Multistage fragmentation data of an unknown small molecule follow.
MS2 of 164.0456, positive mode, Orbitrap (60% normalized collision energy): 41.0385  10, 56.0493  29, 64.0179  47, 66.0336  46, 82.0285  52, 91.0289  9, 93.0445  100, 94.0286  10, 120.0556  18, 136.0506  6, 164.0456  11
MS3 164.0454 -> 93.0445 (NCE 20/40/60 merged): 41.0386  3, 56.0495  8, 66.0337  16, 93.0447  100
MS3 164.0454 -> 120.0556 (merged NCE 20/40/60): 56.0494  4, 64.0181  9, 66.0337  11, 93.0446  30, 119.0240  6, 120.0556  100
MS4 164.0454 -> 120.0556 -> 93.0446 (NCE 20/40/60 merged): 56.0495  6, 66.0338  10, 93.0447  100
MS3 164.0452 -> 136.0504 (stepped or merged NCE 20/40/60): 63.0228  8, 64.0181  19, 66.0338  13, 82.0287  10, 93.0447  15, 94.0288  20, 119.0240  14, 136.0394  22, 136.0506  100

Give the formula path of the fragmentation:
C7H6N3O2+ -(CO2)-> C6H6N3+ -(CHN)-> C5H5N2+
C7H6N3O2+ -(CO)-> C6H6N3O+
ADDUCT: [M+H]+
FORMULA: C7H5N3O2
SMILES: O=C(O)c1cccc2nncn12
NAME: [1,2,4]TRIAZOLO[4,3-A]PYRIDINE-5-CARBOXYLIC ACID
